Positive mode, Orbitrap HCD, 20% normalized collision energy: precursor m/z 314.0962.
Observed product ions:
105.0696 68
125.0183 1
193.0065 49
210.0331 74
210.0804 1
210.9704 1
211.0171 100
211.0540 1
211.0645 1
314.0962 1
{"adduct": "[M+H]+", "formula": "C16H15N3O2S", "smiles": "Cc1csc2ncc(C(=O)NC(C)c3ccccc3)c(=O)n12"}
